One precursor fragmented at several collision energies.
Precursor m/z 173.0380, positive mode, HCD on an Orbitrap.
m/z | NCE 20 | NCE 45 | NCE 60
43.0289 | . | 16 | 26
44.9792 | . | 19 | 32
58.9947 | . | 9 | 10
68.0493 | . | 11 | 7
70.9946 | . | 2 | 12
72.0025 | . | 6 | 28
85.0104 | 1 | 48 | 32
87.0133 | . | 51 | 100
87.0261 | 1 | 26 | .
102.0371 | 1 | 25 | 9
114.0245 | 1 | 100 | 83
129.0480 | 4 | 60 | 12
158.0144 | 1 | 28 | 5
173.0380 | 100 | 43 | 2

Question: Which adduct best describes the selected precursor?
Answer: [M+H]+
Question: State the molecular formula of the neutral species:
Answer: C6H8N2O2S
Question: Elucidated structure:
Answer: CCc1nc(N)sc1C(=O)O
